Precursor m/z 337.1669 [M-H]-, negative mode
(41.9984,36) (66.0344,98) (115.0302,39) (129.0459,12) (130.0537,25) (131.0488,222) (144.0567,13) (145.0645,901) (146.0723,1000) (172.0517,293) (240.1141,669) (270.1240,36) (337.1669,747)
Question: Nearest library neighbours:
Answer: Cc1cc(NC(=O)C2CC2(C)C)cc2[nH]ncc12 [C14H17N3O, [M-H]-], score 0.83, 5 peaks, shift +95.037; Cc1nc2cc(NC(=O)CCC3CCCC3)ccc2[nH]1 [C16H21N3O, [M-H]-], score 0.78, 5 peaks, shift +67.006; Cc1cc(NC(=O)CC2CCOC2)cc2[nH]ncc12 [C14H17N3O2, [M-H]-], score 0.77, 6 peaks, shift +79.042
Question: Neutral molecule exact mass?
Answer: 338.1743
Question: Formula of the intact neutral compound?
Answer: C19H22N4O2
Question: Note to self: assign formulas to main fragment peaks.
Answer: 240.1141 C14H14N3O-, 172.0517 C9H6N3O-, 146.0723 C8H8N3-, 145.0645 C8H7N3-, 131.0488 C7H5N3-
Question: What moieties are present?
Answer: amide, benzene ring, imidazole
Question: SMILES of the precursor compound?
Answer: Cc1nc2ccc(NC(=O)CC3(n4cccc4)CCOCC3)cc2[nH]1
Question: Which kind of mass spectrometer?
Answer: Orbitrap ID-X, MSn scans merged into one pseudo-MS2
Question: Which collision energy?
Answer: merged NCE 20/40/60
